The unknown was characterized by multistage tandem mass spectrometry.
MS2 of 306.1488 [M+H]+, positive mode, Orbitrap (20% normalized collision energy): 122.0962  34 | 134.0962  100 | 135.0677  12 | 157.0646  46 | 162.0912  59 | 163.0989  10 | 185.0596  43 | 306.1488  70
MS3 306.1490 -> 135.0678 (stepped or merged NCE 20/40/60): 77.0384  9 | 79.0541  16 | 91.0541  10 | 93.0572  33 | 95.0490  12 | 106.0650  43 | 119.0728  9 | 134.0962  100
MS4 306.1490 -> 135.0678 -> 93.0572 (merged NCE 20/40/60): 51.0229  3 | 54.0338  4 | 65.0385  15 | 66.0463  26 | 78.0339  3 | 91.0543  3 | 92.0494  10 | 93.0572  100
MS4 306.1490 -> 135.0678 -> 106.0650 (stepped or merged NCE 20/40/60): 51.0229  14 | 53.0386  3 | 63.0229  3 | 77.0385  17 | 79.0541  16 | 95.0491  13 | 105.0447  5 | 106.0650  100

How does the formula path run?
C20H20NO2+ -(C12H11O)-> C8H9NO+ -(C2H2O)-> C6H7N+
C20H20NO2+ -(C12H11O)-> C8H9NO+ -(CHO)-> C7H8N+
FORMULA: C20H19NO2
SMILES: CCN(C(=O)COc1ccc2ccccc2c1)c1ccccc1
